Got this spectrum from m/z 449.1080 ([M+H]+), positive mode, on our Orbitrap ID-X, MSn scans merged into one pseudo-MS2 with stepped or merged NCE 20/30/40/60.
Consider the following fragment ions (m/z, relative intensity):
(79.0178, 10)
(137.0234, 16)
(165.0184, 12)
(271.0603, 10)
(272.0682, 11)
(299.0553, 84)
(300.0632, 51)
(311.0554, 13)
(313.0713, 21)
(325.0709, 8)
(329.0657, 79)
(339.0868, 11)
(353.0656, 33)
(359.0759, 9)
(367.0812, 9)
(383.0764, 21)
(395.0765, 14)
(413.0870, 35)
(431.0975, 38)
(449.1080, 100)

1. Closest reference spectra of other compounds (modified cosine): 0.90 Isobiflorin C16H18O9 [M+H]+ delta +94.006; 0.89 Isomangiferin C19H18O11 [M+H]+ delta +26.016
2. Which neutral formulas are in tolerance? C23H23ClFO4P (+0.2 ppm), C21H20O11 (+0.4 ppm), C14H26ClFN4O5S2 (-2.2 ppm), C16H21ClN4O9 (+2.3 ppm); 173 CHNOPSFCl formulas within 5 ppm
3. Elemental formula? C21H20O11
4. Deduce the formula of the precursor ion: C21H21O11+
5. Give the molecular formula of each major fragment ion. 329.0657 C17H13O7+; 300.0632 C16H12O6+; 299.0553 C16H11O6+
6. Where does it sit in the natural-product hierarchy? Shikimates and Phenylpropanoids / Flavonoids / Flavones
7. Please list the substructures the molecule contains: phenol, alcohol, benzene ring
8. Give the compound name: Orientin
9. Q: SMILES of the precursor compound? O=c1cc(-c2ccc(O)c(O)c2)oc2c(C3OC(CO)C(O)C(O)C3O)c(O)cc(O)c12
10. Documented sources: Passiflora incarnata, Vitex polygama, among others
